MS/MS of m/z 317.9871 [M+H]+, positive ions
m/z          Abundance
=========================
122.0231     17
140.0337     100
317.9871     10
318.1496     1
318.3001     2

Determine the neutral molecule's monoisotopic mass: 316.9800
What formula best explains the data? C13H8BrN3O2
Resolved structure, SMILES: O=c1[nH]cccc1-c1nc(-c2ccccc2Br)no1
Identified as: 3-[3-(2-BROMOPHENYL)-1,2,4-OXADIAZOL-5-YL]-1,2-DIHYDROPYRIDIN-2-ONE
Which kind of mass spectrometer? Orbitrap ID-X
Collision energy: 15% (normalized)
